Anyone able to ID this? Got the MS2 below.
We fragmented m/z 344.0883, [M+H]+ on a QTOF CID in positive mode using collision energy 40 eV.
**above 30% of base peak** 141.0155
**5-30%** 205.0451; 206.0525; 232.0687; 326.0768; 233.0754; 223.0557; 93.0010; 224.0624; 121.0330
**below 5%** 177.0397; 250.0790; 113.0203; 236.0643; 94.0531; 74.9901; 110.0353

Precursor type [M+H]+; M(neutral) = 344.0883 - 1.0073 = 343.0810 Da.
89 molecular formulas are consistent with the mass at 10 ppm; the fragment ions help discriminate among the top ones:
C22H11F2NO +0.4 ppm, 98%
C12H9F4N7O +1.6 ppm, 99%
C9H10F5N7O2 -1.7 ppm, 99%
C14H15F2N3O3S +2.3 ppm, 98%
Fragments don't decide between C14H15F2N3O3S and C12H9F4N7O here. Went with C14H15F2N3O3S (+2.3 ppm, RDBE 8).
Proposed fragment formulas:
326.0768 C14H14F2N3O2S+, loss of water (H2O)
250.0790 C12H10F2N3O+, loss of C2H6O2S
232.0687 C12H8F2N3+, loss of C2H8O3S
206.0525 C10H6F2N3+, loss of C4H10O3S
141.0155 C7H3F2O+, loss of C7H13N3O2S
121.0330 C4H9O2S+, loss of C10H7F2N3O
93.0010 C2H5O2S+, loss of C12H11F2N3O
Substructure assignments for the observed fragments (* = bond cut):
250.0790 *CCn1ccc(NC(=O)c2cc(F)ccc2F)n1
141.0155 *C(=O)c1cc(F)ccc1F
121.0330 *CCS(=O)(=O)CC
93.0010 *S(=O)(=O)CC
Correct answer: n1c(NC(=O)c2cc(F)ccc2F)ccn1CCS(=O)(=O)CC with formula C14H15F2N3O3S
